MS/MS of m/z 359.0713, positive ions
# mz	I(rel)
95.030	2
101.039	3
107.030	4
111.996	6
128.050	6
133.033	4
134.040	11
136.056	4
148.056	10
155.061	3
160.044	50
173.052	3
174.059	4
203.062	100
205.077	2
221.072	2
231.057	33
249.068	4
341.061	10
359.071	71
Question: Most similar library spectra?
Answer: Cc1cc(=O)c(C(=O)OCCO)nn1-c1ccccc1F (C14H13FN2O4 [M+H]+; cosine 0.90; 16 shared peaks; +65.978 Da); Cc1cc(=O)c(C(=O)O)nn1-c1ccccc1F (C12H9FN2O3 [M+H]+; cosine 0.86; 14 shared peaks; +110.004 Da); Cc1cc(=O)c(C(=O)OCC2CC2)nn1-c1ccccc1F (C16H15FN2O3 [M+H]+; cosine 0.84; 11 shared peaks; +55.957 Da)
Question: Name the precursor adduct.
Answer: [M+H]+
Question: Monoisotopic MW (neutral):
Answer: 358.0633
Question: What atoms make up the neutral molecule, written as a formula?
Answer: C17H12ClFN4O2
Question: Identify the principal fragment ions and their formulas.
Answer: 341.061 C17H11ClFN4O+; 174.059 C10H7FN2+; 160.044 C9H5FN2+
Question: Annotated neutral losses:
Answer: H2O (water) to 341.061
Question: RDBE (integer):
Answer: 13
Question: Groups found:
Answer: amide, benzene ring, pyridine, aryl fluoride, aryl chloride
Question: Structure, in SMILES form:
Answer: Cc1cc(=O)c(C(=O)Nc2ccc(Cl)cn2)nn1-c1ccccc1F
Question: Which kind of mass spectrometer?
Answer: Bruker timsTOF Pro 2
Question: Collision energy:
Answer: stepped 20/40/60 eV
Question: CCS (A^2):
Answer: 182.1
